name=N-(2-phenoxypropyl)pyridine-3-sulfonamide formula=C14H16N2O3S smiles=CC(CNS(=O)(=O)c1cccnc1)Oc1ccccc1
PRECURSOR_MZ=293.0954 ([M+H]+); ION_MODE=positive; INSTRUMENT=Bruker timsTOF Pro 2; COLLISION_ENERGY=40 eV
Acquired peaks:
78.0351:1.000 <C5H4N+>
79.0425:0.386 <C5H5N+>
94.0533:0.252
107.0737:0.112 <C7H9N+>
106.0661:0.111 <C7H8N+>
95.0507:0.104 <C6H7O+>
159.0229:0.095
144.0126:0.069 <C5H6NO2S+>
141.9963:0.059 <C5H4NO2S+>
199.0549:0.057 <C8H11N2O2S+>
77.0398:0.054 <C6H5+>
96.0457:0.048
107.0499:0.039 <C7H7O+>
135.0931:0.033
93.0582:0.029
119.0611:0.028
CCS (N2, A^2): 160.6
